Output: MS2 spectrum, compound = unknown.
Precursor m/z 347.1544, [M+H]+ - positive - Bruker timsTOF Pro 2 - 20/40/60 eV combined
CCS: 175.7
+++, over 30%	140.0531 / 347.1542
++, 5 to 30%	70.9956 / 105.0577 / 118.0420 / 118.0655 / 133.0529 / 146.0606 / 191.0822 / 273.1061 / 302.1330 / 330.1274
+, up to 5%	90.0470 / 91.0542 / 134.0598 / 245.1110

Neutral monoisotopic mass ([M+H]+): 347.1544 - 1.0073 = 346.1471 Da
Formula: C17H22N4O2S, +2.2 ppm, RDBE 9 (one of 68 candidates at 10 ppm).
Peak-by-peak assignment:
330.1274 C17H20N3O2S+, loss of ammonia (H3N)
302.1330 C16H20N3OS+, loss of formamide (or NH3 + CO) (CH3NO)
273.1061 C15H17N2OS+, loss of C2H6N2O
245.1110 C14H17N2S+, loss of C3H6N2O2
191.0822 C10H11N2O2+, loss of C7H12N2S
146.0606 C9H8NO+, loss of C8H15N3OS
140.0531 C7H10NS+, loss of C10H13N3O2
118.0655 C8H8N+, loss of C9H15N3O2S
105.0577 C7H7N+, loss of C10H16N3O2S
Assigned: 2-({4-[({[2-(propan-2-yl)-1,3-thiazol-4-yl]methyl}amino)methyl]phenyl}formamido)acetamide / C17H22N4O2S / NC(=O)CNC(=O)c1ccc(CNCc2csc(C(C)C)n2)cc1
Positional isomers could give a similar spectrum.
